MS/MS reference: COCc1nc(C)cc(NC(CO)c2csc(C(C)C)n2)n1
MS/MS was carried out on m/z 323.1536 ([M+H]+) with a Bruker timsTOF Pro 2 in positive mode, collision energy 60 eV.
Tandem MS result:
```text
142.0686 0.54 C7H12NS+
141.0612 0.89 C7H11NS+
127.0453 0.72 C6H9NS+
126.0378 0.82 C6H8NS+
122.0719 1.00 C6H8N3+
105.0453 0.48 C6H5N2+
95.0614 0.44 C5H7N2+
81.0454 0.48
```
